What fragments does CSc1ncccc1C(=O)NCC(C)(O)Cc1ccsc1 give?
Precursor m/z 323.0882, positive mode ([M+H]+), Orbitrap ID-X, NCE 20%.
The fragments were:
[137.0416, 100.0] [C8H9S+] [152.0161, 74.5] [C7H6NOS+] [305.0782, 30.5] [C15H17N2OS2+] [181.0428, 18.0] [C8H9N2OS+] [323.0888, 11.5] [C15H19N2O2S2+]
